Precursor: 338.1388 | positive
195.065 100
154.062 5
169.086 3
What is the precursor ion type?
[M+H]+
Provide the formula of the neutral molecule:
C20H19NO4
Groups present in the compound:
amide; methoxy; benzene ring
Any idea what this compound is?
3,4,5-trimethoxy-N-(2-naphthyl)benzamide
Report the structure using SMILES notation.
c1c(NC(=O)c2cc(OC)c(OC)c(OC)c2)ccc2ccccc12
Instrument:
Orbitrap ID-X
Collision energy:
NCE 30%
